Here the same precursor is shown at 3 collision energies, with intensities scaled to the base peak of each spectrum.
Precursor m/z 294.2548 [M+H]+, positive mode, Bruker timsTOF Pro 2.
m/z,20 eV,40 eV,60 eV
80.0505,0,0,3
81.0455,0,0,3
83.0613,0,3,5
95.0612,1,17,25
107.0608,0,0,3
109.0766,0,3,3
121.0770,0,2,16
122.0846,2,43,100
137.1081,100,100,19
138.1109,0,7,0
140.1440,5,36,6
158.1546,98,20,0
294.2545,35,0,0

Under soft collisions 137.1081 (C8H13N2+) leads; under hard collisions 122.0846 (C7H10N2+) leads.
Question: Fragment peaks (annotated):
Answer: 158.1546 C9H20NO+, 140.1440 C9H18N+, 137.1081 C8H13N2+, 122.0846 C7H10N2+, 121.0770 C7H9N2+
Question: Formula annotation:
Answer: C17H31N3O
Question: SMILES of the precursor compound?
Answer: CC(C)(C)c1n[nH]cc1CN1CCC(C(C)(C)C)C(O)C1
